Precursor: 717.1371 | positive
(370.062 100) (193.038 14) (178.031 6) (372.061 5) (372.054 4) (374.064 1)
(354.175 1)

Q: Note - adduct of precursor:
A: [2M+Na]+
Q: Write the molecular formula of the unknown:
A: C19H13N3O2S
Q: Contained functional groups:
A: nitrile; benzene ring; pyridine; thiophene
Q: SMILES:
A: Cc1oc(-c2cccs2)nc1Cn1cc(C#N)c(=O)c2ccccc21
Q: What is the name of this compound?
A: 1-{[5-methyl-2-(thiophen-2-yl)-1,3-oxazol-4-yl]methyl}-4-oxo-1,4-dihydroquinoline-3-carbonitrile
Q: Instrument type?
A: Bruker timsTOF Pro 2
Q: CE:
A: 40 eV
Q: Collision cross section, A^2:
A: 285.4
